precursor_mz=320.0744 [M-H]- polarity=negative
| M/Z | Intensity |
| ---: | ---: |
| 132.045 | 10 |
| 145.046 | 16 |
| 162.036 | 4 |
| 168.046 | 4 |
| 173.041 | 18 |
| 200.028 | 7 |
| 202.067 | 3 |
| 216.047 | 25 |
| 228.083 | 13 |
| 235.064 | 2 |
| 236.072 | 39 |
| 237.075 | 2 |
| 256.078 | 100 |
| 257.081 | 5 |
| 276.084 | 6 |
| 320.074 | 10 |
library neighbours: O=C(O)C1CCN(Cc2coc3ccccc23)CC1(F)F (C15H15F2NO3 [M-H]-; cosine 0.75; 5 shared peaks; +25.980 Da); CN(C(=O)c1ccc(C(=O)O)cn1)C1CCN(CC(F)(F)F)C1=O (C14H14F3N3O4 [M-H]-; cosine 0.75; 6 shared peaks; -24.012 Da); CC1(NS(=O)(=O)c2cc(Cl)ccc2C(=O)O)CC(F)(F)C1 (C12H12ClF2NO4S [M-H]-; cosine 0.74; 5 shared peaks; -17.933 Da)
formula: C16H13F2NO4
fragments: 276.084 C15H12F2NO2-, 256.078 C15H11FNO2-, 236.072 C15H10NO2-, 228.083 C14H11FNO-, 216.047 C12H7FNO2-, 173.041 C11H6FO-, 145.046 C10H6F-, 132.045 C8H6NO-
name: 5-{cyclopropyl[(2,6-difluorophenyl)methyl]carbamoyl}furan-3-carboxylic acid
smiles: c1ccc(F)c(CN(C(=O)c2cc(C(=O)O)co2)C2CC2)c1F
instrument: Bruker timsTOF Pro 2
collision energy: 20 eV
ccs: 180.1
